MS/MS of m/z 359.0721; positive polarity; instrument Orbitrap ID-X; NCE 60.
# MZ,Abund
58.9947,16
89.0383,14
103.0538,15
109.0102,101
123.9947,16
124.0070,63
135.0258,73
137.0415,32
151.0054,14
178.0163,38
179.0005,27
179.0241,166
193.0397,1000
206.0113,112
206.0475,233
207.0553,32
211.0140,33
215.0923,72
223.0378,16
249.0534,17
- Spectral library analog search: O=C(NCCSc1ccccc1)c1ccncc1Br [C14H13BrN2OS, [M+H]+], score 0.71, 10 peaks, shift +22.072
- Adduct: [M+H]+
- MolecularFormula: C17H15ClN4OS
- Precursor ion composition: C17H16ClN4OS+
- Which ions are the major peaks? 215.0923 C11H11N4O+, 206.0113 C9H5ClN3O+, 178.0163 C8H5ClN3+, 137.0415 C8H9S+, 135.0258 C8H7S+, 109.0102 C6H5S+
- Any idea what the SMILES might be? O=C(NCCSc1ccccc1)c1cc(-n2cnnc2)ccc1Cl
